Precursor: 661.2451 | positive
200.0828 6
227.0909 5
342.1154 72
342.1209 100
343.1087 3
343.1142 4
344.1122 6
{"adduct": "[2M+Na]+", "neutral_mass": "319.1281", "formula": "C14H17N5O4", "groups": "amide; methoxy; piperidine", "name": "3-methoxy-N-[1-(3-oxo-3,4-dihydropyrazin-2-yl)piperidin-3-yl]-1,2-oxazole-5-carboxamide", "smiles": "COc1cc(C(=O)NC2CCCN(c3ncc[nH]c3=O)C2)on1", "instrument": "Bruker timsTOF Pro 2", "collision_energy": "60 eV", "ccs": "253.4"}
